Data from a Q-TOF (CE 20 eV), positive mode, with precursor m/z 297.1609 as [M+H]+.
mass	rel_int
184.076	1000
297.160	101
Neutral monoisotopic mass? 296.1525. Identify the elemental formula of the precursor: C18H21N2O2+. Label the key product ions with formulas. 184.076 C12H10NO+. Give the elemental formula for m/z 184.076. C12H10NO+. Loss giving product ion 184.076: C6H11NO. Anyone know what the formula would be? C18H20N2O2. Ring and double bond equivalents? 10. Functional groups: amide; alcohol; benzene ring; pyridine; pyrrolidine. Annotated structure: O=C(CCc1ccc2ccccc2n1)N1CC(O)C2(CC2)C1.
